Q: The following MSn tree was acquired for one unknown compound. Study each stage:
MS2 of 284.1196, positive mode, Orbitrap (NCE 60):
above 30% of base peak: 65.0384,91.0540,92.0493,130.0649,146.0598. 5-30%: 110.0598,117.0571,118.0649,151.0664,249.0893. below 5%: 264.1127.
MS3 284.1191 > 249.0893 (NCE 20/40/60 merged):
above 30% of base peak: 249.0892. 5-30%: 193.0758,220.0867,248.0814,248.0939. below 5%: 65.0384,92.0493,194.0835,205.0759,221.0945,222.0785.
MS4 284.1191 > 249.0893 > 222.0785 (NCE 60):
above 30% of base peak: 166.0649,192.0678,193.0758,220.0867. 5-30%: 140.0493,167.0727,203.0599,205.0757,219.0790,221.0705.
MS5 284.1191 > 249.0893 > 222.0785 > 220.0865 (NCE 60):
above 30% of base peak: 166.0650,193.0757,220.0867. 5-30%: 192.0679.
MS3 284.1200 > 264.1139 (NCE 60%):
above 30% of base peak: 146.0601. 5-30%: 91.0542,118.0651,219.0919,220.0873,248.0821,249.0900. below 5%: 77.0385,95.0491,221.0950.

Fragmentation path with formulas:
C16H15FN3O+ -(CH4F)-> C15H11N3O+ -(CHN)-> C14H10N2O+
C16H15FN3O+ -(FH)-> C16H14N3O+
adduct	[M+H]+
formula	C16H14FN3O
smiles	Cc1ccccc1-n1c(CF)nc2ccc(N)cc2c1=O
name	afloqualone
